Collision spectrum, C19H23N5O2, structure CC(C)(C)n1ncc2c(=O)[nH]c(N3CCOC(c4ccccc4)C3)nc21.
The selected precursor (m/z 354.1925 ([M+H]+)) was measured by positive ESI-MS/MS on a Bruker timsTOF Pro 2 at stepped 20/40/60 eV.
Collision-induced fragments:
strong (>30%): 298.131
medium (5-30%): 354.194 178.073 161.046 135.031 110.035
weak (<5%): 280.120 237.078 176.057 136.052 136.015 134.036 128.052 91.055
CCS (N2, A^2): 190.8
